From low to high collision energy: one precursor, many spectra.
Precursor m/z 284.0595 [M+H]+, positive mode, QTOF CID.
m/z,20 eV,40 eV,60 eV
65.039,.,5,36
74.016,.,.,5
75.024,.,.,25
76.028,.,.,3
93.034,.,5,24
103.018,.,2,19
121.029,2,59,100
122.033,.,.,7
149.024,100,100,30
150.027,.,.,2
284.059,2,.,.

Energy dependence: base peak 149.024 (C8H5O3+) at low CE -> 121.029 (C7H5O2+) at high CE.
fragments: 149.024 C8H5O3+; 121.029 C7H5O2+; 103.018 C7H3O+; 93.034 C6H5O+; 75.024 C6H3+
formula: C12H13NO5S
smiles: O=C(O)c1cccc(C(=O)NC2CCS(=O)(=O)C2)c1
name: 3-[(1,1-dioxo-1lambda6-thiolan-3-yl)carbamoyl]benzoic acid
